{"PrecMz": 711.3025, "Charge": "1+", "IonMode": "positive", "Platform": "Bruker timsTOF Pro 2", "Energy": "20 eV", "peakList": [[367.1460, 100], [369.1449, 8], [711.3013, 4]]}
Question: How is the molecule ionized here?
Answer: [2M+Na]+
Question: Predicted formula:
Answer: C19H24N2O2S
Question: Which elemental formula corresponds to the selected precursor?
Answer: C38H48N4NaO4S2+
